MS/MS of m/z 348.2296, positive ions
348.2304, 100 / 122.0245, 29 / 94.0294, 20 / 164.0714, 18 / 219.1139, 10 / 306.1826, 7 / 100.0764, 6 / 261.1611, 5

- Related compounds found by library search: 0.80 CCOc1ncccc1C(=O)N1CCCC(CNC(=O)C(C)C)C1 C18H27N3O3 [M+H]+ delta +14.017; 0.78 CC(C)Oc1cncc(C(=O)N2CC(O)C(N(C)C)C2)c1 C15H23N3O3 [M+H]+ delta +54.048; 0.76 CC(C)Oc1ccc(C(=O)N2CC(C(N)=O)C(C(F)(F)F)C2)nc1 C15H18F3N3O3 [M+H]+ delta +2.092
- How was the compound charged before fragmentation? [M+H]+
- Formulas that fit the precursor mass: C19H29N3O3 (+4.1 ppm), C14H27F2N7O (-6.3 ppm), C14H30ClN7O (+6.6 ppm), C13H30N7O2P (+7.1 ppm), C16H31ClFN5 (-8.3 ppm); 20 CHNOPSFCl formulas within 10 ppm
- Formula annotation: C19H29N3O3
- Write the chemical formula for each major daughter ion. 306.1826 C16H24N3O3+; 219.1139 C12H15N2O2+; 164.0714 C9H10NO2+; 122.0245 C6H4NO2+; 94.0294 C5H4NO+
- Tentative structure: c1c(OC(C)C)cncc1C(=O)N1CCCC(CN2CCOCC2)C1
- Instrument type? Bruker timsTOF Pro 2
- Energy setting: 20/40/60 eV combined
